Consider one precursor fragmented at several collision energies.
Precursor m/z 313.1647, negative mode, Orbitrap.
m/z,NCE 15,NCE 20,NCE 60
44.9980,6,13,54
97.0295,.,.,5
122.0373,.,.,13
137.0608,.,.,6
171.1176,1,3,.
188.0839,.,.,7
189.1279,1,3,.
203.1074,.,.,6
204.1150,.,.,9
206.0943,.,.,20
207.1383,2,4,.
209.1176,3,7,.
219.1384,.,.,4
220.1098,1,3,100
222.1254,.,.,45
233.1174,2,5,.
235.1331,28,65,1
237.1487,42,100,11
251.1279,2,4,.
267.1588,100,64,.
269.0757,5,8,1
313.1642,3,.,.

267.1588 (C15H23O4-) rules the low-energy spectrum, and 220.1098 (C13H16O3-) rules the high-energy one.
1. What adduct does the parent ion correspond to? [M+HCOO]-
2. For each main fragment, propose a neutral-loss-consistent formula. 267.1588 C15H23O4-; 237.1487 C14H21O3-; 235.1331 C14H19O3-; 222.1254 C13H18O3-; 220.1098 C13H16O3-; 206.0943 C12H14O3-; 122.0373 C7H6O2-
3. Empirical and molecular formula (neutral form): C15H24O4
4. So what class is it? Organooxygen compounds / Carbonyl compounds
5. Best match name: Ustusol b
6. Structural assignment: CC1=CC(=O)C2C(C)(C)CC(O)CC2(C)C1(O)CO
7. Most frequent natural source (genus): Aspergillus
